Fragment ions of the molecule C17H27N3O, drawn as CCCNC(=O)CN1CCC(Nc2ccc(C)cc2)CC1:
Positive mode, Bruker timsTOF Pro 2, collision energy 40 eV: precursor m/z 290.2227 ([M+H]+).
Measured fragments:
+++ (above 30% of base peak): 96.0816
++ (5-30%): 72.0813, 84.0812, 98.0974, 124.0769, 129.1034, 160.1124
+ (below 5%): 69.0698, 145.0893, 183.1498
